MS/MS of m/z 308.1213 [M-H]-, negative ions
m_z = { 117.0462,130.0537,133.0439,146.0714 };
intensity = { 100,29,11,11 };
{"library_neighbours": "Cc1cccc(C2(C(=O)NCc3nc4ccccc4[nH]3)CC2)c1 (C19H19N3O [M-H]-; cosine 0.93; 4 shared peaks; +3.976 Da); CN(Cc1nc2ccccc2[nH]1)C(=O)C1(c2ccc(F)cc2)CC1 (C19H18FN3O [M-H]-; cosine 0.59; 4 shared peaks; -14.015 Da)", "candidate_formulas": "C18H16FN3O (+2.7 ppm), C8H17F2N9S (-3.2 ppm), C17H21ClFNO (-3.2 ppm), C10H17F6N3O (+3.2 ppm); 33 CHNOPSFCl formulas within 10 ppm", "formula": "C18H16FN3O", "rdbe": "12", "smiles": "O=C(NCc1nc2ccccc2[nH]1)C1(c2ccc(F)cc2)CC1", "instrument": "Bruker timsTOF Pro 2", "collision_energy": "60 eV", "ccs": "175.9"}
